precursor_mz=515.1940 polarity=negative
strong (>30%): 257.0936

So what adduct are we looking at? [2M-H]-
What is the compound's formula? C14H14N2O3
What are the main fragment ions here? 257.0936 C14H13N2O3-
Instrument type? Bruker timsTOF Pro 2
Which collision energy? 20 eV
Collision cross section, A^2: 218.7
